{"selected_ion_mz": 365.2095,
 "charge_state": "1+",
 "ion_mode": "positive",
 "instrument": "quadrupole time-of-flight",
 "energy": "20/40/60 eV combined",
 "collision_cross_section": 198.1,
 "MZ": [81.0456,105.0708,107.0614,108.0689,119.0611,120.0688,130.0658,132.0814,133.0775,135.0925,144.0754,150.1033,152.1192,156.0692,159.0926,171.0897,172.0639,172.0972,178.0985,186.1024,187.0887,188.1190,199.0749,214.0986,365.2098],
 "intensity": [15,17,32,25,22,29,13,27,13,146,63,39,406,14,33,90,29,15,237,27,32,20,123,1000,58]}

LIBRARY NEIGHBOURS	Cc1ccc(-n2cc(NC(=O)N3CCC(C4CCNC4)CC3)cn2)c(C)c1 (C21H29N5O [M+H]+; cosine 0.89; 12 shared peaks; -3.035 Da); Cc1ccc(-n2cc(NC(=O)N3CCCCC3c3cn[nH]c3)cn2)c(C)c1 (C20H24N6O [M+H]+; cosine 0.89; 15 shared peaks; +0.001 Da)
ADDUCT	[M+H]+
FORMULA	C20H24N6O
FRAGMENTS	214.0986 C12H12N3O+; 178.0985 C9H12N3O+; 159.0926 C10H11N2+; 152.1192 C8H14N3+; 150.1033 C8H12N3+; 135.0925 C8H11N2+; 107.0614 C6H7N2+
SMILES	Cc1ccc(-n2cc(NC(=O)N3CCC(c4ncc[nH]4)CC3)cn2)c(C)c1
NAME	N-[1-(2,4-dimethylphenyl)-1H-pyrazol-4-yl]-4-(1H-imidazol-2-yl)piperidine-1-carboxamide
